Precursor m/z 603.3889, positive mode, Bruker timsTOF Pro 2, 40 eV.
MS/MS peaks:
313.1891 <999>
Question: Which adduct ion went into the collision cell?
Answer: [2M+Na]+
Question: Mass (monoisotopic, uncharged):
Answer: 290.1994
Question: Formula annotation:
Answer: C17H26N2O2
Question: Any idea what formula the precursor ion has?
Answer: C34H52N4NaO4+
